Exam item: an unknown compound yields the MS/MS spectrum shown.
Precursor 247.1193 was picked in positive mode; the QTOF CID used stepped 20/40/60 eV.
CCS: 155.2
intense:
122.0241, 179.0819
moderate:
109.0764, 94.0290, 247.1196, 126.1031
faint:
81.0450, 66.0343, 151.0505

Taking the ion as [M+H]+, the neutral mass is 247.1193 - 1.0073 = 246.1120 Da.
Against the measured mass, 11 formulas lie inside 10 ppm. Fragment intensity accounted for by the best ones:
C12H14N4O2 +1.4 ppm, 100%
C9H15FN4O3 -3.2 ppm, 26%
C10H19N2O3P -5.3 ppm, 23%
Top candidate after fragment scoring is C12H14N4O2 at +1.4 ppm with RDBE 8.
Candidate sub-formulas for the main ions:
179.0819 C9H11N2O2+, loss of C3H4N2
126.1031 C6H12N3+, loss of C6H3NO2
122.0241 C6H4NO2+, loss of C6H11N3
109.0764 C6H9N2+, loss of C6H6N2O2
94.0290 C5H4NO+, loss of C7H11N3O
Possible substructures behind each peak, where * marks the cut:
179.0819 *CCCNC(=O)c1ccc(O)nc1
126.1031 *NCCCn1cccn1
122.0241 *C(=O)c1ccc(O)nc1
109.0764 *CCCn1cccn1
So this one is 6-hydroxy-N-[3-(1H-pyrazol-1-yl)propyl]pyridine-3-carboxamide, C12H14N4O2, with SMILES O=C(NCCCn1cccn1)c1ccc(O)nc1.
